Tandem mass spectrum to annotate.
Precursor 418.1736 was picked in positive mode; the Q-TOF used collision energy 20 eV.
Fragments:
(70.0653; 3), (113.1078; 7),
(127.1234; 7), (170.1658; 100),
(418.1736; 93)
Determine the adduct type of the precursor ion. [M+H]+. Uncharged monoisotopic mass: 417.1656. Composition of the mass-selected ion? C17H24ClF3N7+. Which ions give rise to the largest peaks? 170.1658 C9H20N3+; 127.1234 C7H15N2+. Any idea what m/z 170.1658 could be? C9H20N3+. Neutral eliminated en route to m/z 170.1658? C8H4ClF3N4. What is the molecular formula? C17H23ClF3N7. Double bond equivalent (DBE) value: 8. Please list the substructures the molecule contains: tertiary amine, benzene ring, trifluoromethyl, aryl chloride. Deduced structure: CN1CCN(C)CCN(Cc2nnnn2-c2ccc(Cl)cc2C(F)(F)F)CC1. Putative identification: 1-({1-[4-chloro-2-(trifluoromethyl)phenyl]-1H-1,2,3,4-tetrazol-5-yl}methyl)-4,7-dimethyl-1,4,7-triazonane.
